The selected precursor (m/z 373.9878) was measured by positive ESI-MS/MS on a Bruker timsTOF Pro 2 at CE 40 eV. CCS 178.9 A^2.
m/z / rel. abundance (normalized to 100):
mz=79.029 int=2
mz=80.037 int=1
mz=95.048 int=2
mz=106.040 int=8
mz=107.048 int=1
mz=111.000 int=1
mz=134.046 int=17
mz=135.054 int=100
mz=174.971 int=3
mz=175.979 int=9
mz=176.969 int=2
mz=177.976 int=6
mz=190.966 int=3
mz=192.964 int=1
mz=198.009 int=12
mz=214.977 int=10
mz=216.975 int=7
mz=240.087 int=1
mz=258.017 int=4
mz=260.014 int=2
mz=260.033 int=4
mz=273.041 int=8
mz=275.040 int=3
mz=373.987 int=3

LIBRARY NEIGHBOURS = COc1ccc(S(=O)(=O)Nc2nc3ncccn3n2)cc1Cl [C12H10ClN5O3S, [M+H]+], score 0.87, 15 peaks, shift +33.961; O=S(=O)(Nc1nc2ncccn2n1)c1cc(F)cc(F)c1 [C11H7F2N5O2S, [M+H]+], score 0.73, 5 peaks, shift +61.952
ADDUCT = [M+H]+
FORMULA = C12H9Cl2N5O3S
PRECURSOR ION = C12H10Cl2N5O3S+
FRAGMENTS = 134.046 C5H4N5+
SMILES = COc1cc(Cl)c(S(=O)(=O)Nc2nc3ncccn3n2)cc1Cl
